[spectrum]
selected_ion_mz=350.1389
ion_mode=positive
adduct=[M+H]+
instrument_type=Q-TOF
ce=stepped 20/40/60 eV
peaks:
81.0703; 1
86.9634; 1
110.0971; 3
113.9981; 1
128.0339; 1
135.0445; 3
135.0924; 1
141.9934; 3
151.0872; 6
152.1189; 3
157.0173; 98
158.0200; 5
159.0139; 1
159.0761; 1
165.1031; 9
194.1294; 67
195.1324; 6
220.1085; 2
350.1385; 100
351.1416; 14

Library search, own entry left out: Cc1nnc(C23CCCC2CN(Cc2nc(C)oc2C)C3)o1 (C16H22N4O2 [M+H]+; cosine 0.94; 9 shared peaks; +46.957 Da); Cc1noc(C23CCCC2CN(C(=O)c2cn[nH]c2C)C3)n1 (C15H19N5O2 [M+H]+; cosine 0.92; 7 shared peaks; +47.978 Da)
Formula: C16H20ClN5O2
MS2 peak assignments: 194.1294 C10H16N3O+, 165.1031 C9H13N2O+, 157.0173 C6H6ClN2O+, 151.0872 C8H11N2O+, 110.0971 C7H12N+
Structural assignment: CCc1n[nH]c(C(=O)N2CC3CCCC3(c3nnc(C)o3)C2)c1Cl
